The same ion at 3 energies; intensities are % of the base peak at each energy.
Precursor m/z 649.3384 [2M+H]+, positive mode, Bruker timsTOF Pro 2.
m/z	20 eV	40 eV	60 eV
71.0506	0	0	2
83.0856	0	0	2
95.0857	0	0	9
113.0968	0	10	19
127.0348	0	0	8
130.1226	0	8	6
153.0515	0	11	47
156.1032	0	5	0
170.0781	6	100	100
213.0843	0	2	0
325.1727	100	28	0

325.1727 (C17H23F2N2O2+) rules the low-energy spectrum, and 170.0781 (C9H10F2N+) rules the high-energy one.
formula: C17H22F2N2O2
smiles: CC(NC(=O)NC1CC1c1cccc(F)c1F)C1CCOCC1
